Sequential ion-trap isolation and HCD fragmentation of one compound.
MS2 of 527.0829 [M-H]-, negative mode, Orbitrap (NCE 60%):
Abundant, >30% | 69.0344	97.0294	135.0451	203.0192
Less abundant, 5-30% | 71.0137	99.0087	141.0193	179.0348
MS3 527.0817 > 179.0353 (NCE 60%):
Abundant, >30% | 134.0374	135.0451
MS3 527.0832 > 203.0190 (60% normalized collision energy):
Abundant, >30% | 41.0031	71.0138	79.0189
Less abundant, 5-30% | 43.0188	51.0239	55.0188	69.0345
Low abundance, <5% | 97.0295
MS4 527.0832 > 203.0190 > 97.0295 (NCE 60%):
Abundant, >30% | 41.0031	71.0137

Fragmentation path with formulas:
C25H19O13- -(C16H12O9)-> C9H7O4-
C25H19O13- -(C18H12O6)-> C7H7O7- -(C2H2O5)-> C5H5O2-
- MolecularFormula: C25H20O13
- So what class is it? Carboxylic acids and derivatives / Tetracarboxylic acids and derivatives
- Name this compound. (2S,3R,4R)-3,4-bis[[(E)-3-(3,4-dihydroxyphenyl)prop-2-enoyl]oxy]-3,4-dihydro-2H-pyran-2,6-dicarboxylic acid
- Elucidated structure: O=C(C=Cc1ccc(O)c(O)c1)OC1C=C(C(=O)O)OC(C(=O)O)C1OC(=O)C=Cc1ccc(O)c(O)c1
